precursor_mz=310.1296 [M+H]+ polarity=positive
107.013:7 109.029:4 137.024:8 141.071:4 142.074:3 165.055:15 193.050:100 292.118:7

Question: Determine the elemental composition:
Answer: C15H19NO6
Question: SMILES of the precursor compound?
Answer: COc1cc(C(=O)NCC(C)(C)C(=O)O)cc2c1OCCO2
Question: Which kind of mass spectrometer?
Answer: Bruker timsTOF Pro 2
Question: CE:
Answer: stepped 20/40/60 eV
